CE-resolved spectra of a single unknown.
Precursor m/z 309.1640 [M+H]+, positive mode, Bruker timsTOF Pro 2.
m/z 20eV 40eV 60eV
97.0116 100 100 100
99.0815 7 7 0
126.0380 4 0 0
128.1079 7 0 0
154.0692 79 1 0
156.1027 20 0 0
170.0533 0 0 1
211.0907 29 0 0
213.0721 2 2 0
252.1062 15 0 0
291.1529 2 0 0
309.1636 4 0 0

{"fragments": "252.1062 C13H18NO2S+; 211.0907 C10H15N2OS+; 156.1027 C8H14NO2+; 154.0692 C8H12NS+; 97.0116 C5H5S+", "formula": "C16H24N2O2S", "smiles": "CC(C)(C)CC(=O)NCC(=O)N(Cc1ccsc1)C1CC1"}
